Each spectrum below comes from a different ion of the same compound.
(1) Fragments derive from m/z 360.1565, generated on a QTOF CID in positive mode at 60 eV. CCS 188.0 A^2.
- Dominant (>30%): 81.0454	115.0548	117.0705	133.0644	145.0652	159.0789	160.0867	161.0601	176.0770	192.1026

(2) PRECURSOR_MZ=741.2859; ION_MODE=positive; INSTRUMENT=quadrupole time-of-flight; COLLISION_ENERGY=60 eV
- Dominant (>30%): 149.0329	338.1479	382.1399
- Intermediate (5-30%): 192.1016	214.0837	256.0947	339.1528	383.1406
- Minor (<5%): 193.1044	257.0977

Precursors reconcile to 359.1492 from 360.1565 as [M+H]+; 359.1483 from 741.2859 as [2M+Na]+.
Suggest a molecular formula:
C18H21N3O5
Major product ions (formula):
from the [2M+Na]+ precursor, 338.1479 C17H21N3NaO3+; 256.0947 C13H15NNaO3+; 214.0837 C11H13NNaO2+; 192.1016 C11H14NO2+
Suggested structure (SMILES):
COc1cc2c(cc1OC)C(CC(=O)O)N(C(=O)Cn1cccn1)CC2
